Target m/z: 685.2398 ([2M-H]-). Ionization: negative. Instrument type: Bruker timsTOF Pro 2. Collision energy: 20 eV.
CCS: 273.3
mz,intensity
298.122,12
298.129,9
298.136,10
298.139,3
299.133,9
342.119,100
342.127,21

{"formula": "C19H21NO3S"}
